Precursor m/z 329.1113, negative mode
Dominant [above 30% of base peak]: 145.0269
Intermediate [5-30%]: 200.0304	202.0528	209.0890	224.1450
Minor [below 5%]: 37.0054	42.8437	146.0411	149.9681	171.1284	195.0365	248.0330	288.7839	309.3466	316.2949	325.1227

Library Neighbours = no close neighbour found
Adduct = [M-H]-
Neutral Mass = 330.1191
Candidate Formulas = C19H20FO2P (+0.2 ppm), C15H17F3N2O3 (-1.7 ppm), C21H15FN2O (+5.3 ppm); 67 CHNOPSFCl formulas within 10 ppm
Formula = C15H17F3N2O3
Precursor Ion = C15H16F3N2O3-
Smiles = C(F)(F)(F)c1ccc(C(=O)N2CCN(CCC(=O)O)CC2)cc1
Instrument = Bruker timsTOF Pro 2
Collision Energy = 40 eV
Ccs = 185.4
